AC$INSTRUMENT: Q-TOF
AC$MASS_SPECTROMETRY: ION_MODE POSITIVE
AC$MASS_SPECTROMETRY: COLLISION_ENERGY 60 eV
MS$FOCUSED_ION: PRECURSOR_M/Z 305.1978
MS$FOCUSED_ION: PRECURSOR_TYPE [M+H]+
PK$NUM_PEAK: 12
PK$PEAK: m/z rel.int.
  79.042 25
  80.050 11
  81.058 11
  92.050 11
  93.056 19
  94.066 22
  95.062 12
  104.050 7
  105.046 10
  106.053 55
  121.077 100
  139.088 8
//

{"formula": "C16H24N4O2", "smiles": "C(N)(=O)CCC1CCCN(C(=O)c2cc(N(C)C)ccn2)C1", "name": "3-{1-[4-(dimethylamino)pyridine-2-carbonyl]piperidin-3-yl}propanamide"}
